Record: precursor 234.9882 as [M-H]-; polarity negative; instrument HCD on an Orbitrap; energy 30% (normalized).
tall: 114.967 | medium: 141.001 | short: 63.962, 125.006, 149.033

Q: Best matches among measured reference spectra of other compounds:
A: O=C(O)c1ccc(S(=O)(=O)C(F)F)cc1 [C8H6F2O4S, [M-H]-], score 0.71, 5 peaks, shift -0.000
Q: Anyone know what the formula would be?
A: C8H6F2O4S
Q: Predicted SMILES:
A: FC(F)S(=O)(=O)c1cccc(C(=O)O)c1
